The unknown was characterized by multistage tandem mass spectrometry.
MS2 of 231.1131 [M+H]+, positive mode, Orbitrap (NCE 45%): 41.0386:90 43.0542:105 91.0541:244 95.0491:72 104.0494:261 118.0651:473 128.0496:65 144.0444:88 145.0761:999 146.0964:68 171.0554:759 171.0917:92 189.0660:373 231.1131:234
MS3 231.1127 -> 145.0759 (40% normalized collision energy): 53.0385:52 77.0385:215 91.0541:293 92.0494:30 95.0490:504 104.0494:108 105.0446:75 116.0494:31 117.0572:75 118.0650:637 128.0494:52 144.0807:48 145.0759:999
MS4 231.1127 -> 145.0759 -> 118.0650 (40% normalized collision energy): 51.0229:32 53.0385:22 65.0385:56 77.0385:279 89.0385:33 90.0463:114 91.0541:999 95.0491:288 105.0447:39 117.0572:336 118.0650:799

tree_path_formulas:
C13H15N2O2+ -(C4H6O2)-> C9H9N2+ -(CHN)-> C8H8N+
Formula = C13H14N2O2
Smiles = CC(C)c1c(C(=O)O)cnn1-c1ccccc1
Name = 5-isopropyl-1-phenyl-1H-pyrazole-4-carboxylic acid
